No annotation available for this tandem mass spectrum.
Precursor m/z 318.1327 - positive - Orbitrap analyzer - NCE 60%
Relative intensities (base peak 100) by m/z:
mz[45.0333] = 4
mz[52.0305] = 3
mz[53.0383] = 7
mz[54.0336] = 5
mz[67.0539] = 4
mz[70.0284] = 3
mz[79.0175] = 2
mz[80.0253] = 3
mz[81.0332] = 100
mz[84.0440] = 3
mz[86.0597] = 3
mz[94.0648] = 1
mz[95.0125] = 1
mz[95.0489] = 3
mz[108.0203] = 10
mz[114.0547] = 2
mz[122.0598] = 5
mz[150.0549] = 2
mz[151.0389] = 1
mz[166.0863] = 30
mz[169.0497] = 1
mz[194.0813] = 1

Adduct [M+H]+ -> M = 318.1327 - 1.0073 = 317.1254 Da
Got 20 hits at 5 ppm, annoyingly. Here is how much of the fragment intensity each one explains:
C12H20ClN5O3 -0.1 ppm, 100%
C11H20N5O4P +0.4 ppm, 100%
C10H16FN7O4 +2.0 ppm, 99%
C17H19NO5 -2.8 ppm, 99%
C10H19N7O3S -5.0 ppm, 100%
Coverage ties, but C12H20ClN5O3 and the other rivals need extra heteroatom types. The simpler C17H19NO5 is right (-2.8 ppm; RDBE 9).
So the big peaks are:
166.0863 C9H12NO2+, loss of C8H8O3
122.0598 C7H8NO+, loss of C10H12O4
108.0203 C6H4O2+, loss of C11H16NO3
81.0332 C5H5O+, loss of C12H15NO4
54.0336 C3H4N+, loss of C14H16O5
53.0383 C4H5+, loss of C13H15NO5
45.0333 C2H5O+, loss of C15H15NO4
Bond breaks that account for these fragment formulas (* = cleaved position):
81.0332 *Cc1ccc(*)o1
Matched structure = 4-{5-[(2-methoxyphenoxy)methyl]-2-furoyl}morpholine, C17H19NO5, COc1ccccc1OCc1ccc(C(=O)N2CCOCC2)o1
